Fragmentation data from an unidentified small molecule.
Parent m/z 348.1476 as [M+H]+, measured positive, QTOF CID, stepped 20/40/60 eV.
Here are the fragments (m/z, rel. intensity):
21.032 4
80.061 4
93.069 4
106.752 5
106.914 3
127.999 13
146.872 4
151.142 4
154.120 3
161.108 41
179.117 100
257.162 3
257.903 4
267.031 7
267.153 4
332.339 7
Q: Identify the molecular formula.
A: C18H22ClN3O2
Q: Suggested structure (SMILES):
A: Cc1ccc(C(=O)NC(c2cnn(C)c2)C2(CO)CCC2)c(Cl)c1
Q: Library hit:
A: 2-chloro-N-{[1-(hydroxymethyl)cyclobutyl](1-methyl-1H-pyrazol-4-yl)methyl}-4-methylbenzamide
